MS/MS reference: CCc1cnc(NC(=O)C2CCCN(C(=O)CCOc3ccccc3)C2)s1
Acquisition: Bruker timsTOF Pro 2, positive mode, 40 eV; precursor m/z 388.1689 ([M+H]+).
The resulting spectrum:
**abundant** 84.082 [C5H10N+], 112.076 [C6H10NO+], 129.049 [C5H9N2S+]
**less abundant** 107.050 [C7H7O+], 124.076 [C7H10NO+], 138.092 [C8H12NO+], 141.049 [C6H9N2S+], 149.061 [C9H9O2+], 166.087 [C9H12NO2+], 232.134 [C14H18NO2+], 240.117 [C11H18N3OS+]
**low abundance** 165.049 [C8H9N2S+], 222.107 [C11H16N3S+], 223.091 [C11H15N2OS+], 260.129 [C15H18NO3+], 294.128 [C14H20N3O2S+]
CCS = 179.7
